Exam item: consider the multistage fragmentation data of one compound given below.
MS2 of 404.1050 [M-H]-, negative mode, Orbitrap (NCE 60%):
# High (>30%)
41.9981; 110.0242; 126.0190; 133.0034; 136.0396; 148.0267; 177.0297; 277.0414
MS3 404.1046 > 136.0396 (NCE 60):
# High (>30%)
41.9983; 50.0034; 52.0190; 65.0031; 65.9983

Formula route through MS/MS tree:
C19H16F2N3O5- -(C12H10F2N2O3)-> C7H6NO2-
Formula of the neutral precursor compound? C19H17F2N3O5. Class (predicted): Organoheterocyclic compounds > Pyridines and derivatives > Pyridinecarboxylic acids and derivatives. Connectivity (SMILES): O=c1c(C(=O)NCc2ccc(F)cc2F)cn2c(c1O)C(=O)N1C(C)COC1C2. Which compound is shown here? Cabotegravir.
